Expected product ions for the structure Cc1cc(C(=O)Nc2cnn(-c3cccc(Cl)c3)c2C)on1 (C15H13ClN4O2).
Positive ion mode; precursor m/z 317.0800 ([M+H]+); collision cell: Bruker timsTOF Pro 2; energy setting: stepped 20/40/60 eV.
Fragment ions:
# strong [> 30 %]
317.080 [C15H14ClN4O2+]
# medium [5–30 %]
152.027; 82.029 [C4H4NO+]; 234.043 [C11H9ClN3O+]; 111.000 [C6H4Cl+]; 164.026; 156.068 [C10H8N2+]; 191.037 [C10H8ClN2+]; 110.024 [C5H4NO2+]; 207.056; 199.074
# weak [≤ 5 %]
179.038 [C9H8ClN2+]; 206.049 [C10H9ClN3+]; 155.061 [C10H7N2+]; 170.076; 144.069
Ion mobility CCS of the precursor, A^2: 180.3
